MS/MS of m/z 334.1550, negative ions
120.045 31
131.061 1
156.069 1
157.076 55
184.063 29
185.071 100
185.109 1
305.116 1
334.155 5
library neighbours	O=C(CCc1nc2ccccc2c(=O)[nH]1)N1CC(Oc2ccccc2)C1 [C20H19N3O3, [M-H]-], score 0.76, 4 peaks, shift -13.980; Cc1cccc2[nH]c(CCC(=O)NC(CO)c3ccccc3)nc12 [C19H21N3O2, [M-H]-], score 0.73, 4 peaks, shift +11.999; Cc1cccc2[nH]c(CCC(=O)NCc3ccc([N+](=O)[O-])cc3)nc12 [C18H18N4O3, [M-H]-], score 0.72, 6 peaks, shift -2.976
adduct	[M-H]-
candidate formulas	C15H22ClN7 (-0.7 ppm), C9H23F2N5O6 (+1.9 ppm), C20H21N3O2 (-3.3 ppm); 18 CHNOPSFCl formulas within 5 ppm
formula	C20H21N3O2
fragments	185.071 C11H9N2O-, 184.063 C11H8N2O-, 157.076 C10H9N2-, 120.045 C7H6NO-
rdbe	12
groups	lactam; benzene ring; imidazole
smiles	CCOc1ccc(N2CC(c3nc4ccc(C)cc4[nH]3)CC2=O)cc1
instrument	Orbitrap ID-X
collision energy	45% (normalized)
